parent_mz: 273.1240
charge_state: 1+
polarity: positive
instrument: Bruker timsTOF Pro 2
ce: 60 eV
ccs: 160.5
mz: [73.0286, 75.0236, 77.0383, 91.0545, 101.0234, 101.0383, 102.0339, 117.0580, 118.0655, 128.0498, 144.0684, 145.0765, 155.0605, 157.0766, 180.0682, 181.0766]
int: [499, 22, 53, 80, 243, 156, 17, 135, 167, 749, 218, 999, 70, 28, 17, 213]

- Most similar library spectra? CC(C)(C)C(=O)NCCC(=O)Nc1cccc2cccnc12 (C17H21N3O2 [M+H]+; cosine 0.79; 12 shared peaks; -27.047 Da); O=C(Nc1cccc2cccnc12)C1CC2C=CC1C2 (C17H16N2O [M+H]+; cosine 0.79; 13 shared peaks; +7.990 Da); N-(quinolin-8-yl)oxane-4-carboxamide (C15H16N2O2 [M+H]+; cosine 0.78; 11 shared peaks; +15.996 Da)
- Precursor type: [M+H]+
- Molecule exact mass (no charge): 272.1161
- Deduce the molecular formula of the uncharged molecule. C15H16N2O3
- Identify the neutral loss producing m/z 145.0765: C6H8O3
- Are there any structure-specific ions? 77.0383 = phenyl
- Structure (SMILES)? CCOC(=O)CCC(=O)Nc1cccc2cccnc12
